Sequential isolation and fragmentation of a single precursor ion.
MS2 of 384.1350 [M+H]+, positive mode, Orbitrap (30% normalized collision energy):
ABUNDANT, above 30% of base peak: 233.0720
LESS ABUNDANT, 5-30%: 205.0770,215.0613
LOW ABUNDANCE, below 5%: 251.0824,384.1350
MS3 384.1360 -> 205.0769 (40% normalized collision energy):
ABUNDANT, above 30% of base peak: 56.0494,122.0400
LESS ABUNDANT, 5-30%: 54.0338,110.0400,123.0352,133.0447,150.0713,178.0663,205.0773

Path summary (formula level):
C20H19FN3O4+ -(C9H9NO3)-> C11H10FN2O+
Chemical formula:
C20H18FN3O4
Inferred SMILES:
CCOc1cn(-c2ccc(F)cc2)nc1C(=O)Nc1ccc2c(c1)OCCO2
